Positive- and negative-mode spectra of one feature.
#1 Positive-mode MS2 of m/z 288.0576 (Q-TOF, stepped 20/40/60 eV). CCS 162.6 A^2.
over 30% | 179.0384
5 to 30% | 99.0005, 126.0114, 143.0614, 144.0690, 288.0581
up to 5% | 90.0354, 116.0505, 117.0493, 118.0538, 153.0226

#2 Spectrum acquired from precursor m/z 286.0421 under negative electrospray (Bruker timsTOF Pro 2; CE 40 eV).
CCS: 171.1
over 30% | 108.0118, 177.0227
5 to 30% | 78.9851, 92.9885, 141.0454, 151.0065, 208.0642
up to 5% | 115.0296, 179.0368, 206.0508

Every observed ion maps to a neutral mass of 287.0503 from 288.0576 as [M+H]+, 287.0494 from 286.0421 as [M-H]-.
1. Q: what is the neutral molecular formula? C11H14ClN3O2S
2. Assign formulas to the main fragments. from the [M-H]- precursor, 208.0642 C10H11ClN3-; 177.0227 C9H6ClN2-; 141.0454 C9H5N2-; 108.0118 C2H6NO2S-; 92.9885 CH3NO2S-
3. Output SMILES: CN(C(C)c1nc2cc(Cl)ccc2[nH]1)S(C)(=O)=O
